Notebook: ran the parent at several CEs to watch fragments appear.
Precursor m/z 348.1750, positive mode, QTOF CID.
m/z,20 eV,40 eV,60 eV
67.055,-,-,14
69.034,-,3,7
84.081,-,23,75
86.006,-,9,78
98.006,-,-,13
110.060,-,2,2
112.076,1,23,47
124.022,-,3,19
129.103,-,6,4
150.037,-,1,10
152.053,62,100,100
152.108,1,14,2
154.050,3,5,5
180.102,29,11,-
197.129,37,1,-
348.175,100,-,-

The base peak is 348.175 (C18H26N3O2S+) when the collision energy is low and 152.053 (C8H10NS+) when it is high.
1. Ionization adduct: [M+H]+
2. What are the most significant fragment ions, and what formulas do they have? 197.129 C10H17N2O2+, 180.102 C10H14NO2+, 152.108 C9H14NO+, 152.053 C8H10NS+, 124.022 C6H6NS+, 112.076 C6H10NO+, 98.006 C4H4NS+, 86.006 C3H4NS+
3. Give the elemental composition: C18H25N3O2S
4. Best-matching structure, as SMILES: O=C(NC1(c2nccs2)CCCC1)C1CCCN(C(=O)C2CC2)C1
